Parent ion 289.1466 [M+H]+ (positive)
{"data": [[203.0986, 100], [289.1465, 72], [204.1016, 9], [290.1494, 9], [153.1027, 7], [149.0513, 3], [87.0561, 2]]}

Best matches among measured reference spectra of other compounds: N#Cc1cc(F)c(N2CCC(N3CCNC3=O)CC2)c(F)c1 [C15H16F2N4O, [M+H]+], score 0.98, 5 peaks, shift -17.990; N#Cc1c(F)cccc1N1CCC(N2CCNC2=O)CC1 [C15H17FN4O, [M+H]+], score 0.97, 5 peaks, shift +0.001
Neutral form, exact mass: 288.1386
Elemental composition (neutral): C15H17FN4O
Which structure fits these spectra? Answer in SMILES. N#Cc1ccc(N2CCC(N3CCNC3=O)CC2)c(F)c1
Which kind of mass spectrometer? Bruker timsTOF Pro 2
Energy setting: 20 eV
CCS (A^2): 165.7
